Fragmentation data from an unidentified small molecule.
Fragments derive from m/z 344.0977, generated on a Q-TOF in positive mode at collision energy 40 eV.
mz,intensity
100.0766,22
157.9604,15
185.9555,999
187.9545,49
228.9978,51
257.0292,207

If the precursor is [M+H]+, then M = 344.0977 - 1.0073 = 343.0904 Da.
Elemental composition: C14H22BrN3O2, +2.6 ppm, RDBE 5.
Sub-formulas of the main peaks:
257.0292 C10H14BrN2O+, loss of morpholine (C4H9NO)
228.9978 C8H10BrN2O+, loss of C6H13NO
185.9555 C6H5BrNO+, loss of C8H18N2O
Taken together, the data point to CC(CCN1CCOCC1)NC(=O)c1cc(Br)cn1C (C14H22BrN3O2).
